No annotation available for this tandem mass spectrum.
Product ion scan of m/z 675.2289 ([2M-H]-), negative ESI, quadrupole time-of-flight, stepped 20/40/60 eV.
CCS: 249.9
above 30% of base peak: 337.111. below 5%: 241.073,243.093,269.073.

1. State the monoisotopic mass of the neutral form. 338.1179
2. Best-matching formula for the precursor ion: C36H29F2N8O4-
3. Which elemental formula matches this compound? C18H15FN4O2
4. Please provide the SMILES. O=C(NCc1cccc(NC(=O)c2cccc(F)c2)c1)c1cn[nH]c1
